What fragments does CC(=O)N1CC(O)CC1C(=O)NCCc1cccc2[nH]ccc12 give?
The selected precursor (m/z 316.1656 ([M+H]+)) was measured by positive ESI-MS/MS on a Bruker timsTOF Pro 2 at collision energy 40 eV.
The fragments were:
strong (>30%): 86.0606 [C4H8NO+]
medium (5-30%): 68.0499 [C4H6N+] 128.0710 [C6H10NO2+] 144.0813 [C10H10N+]
